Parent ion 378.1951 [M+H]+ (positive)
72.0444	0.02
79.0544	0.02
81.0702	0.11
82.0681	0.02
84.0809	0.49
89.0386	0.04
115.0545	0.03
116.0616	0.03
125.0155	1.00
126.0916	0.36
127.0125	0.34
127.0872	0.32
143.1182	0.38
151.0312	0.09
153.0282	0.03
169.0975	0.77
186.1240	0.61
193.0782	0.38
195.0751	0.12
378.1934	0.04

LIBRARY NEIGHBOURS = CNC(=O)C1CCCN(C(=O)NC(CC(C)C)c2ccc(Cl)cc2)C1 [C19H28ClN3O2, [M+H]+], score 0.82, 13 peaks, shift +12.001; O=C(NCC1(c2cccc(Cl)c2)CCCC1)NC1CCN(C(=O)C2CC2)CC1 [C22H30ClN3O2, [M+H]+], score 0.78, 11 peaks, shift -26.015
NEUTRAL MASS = 377.1870
FORMULA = C20H28ClN3O2
FRAGMENTS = 186.1240 C8H16N3O2+, 169.0975 C8H13N2O2+, 143.1182 C7H15N2O+, 125.0155 C7H6Cl+, 84.0809 C5H10N+
SMILES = CC(=O)N1CCC(NC(=O)NC(c2cccc(Cl)c2)C2CCCC2)CC1
NAME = 3-(1-acetylpiperidin-4-yl)-1-[(3-chlorophenyl)(cyclopentyl)methyl]urea
INSTRUMENT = Bruker timsTOF Pro 2
COLLISION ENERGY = 20/40/60 eV combined
CCS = 189.1
